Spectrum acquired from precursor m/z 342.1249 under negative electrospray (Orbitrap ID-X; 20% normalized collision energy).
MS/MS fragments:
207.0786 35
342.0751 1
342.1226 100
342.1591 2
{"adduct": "[M-H]-", "neutral_mass": "343.1321", "candidate_formulas": "C21H17N3O2 (+0.3 ppm), C14H27Cl2NO4 (+1.3 ppm), C14H17N9S (-1.7 ppm), C9H20F2N7O3P (-3.4 ppm), C19H22NO3P (-4.5 ppm); 29 CHNOPSFCl formulas within 5 ppm", "formula": "C21H17N3O2", "smiles": "c1cc(NCc2ccc3c(c2)OCO3)cc(-c2nc3ccccc3[nH]2)c1"}
